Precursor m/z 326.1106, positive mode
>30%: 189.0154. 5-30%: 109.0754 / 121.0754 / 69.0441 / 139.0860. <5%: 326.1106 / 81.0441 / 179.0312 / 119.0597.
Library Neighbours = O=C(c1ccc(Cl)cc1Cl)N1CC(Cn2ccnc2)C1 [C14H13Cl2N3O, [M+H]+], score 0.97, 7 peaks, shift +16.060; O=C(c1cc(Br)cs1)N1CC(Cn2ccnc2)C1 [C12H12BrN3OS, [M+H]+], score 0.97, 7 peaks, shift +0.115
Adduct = [M+H]+
Formula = C15H14F3N3O2
Smiles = O=C(c1cccc(OC(F)(F)F)c1)N1CC(Cn2ccnc2)C1
Instrument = Orbitrap ID-X
Collision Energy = 45% (normalized)
